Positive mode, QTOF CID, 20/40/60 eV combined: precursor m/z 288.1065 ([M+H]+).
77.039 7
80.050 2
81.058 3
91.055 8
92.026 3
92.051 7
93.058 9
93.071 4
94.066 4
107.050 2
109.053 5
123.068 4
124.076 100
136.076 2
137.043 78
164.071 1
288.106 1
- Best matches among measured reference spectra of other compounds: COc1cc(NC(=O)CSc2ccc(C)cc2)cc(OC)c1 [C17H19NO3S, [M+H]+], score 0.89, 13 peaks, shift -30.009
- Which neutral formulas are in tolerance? C14H11F2N5 (+3.4 ppm), C16H17NO2S (+4.3 ppm), C8H21N3O4S2 (+6.5 ppm), C11H18ClN5S (+7.2 ppm), C13H21NO2S2 (-7.5 ppm); 31 CHNOPSFCl formulas within 10 ppm
- Based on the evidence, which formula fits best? C16H17NO2S
- Groups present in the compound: amide, methoxy, thioether, benzene ring
- In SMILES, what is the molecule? COc1cccc(NC(=O)CSc2ccc(C)cc2)c1
- So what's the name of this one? N-(3-methoxyphenyl)-2-[(4-methylphenyl)sulfanyl]acetamide
